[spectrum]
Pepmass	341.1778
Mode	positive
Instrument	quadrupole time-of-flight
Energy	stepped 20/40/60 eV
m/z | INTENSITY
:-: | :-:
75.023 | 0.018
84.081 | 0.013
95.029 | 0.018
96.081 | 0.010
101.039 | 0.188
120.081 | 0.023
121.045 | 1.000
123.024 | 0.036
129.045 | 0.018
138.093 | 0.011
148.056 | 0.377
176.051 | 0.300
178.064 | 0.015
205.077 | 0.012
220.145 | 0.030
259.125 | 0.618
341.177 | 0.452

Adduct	[M+H]+
Candidate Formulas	C16H30F2OS2 (-0.3 ppm), C19H21FN4O (+1.7 ppm), C16H31ClFO2P (-8.5 ppm), C10H25ClN8O3 (-9.7 ppm); 43 CHNOPSFCl formulas within 10 ppm
Formula	C19H21FN4O
Smiles	Cc1cnn(CC2CCCN2Cc2coc(-c3cccc(F)c3)n2)c1
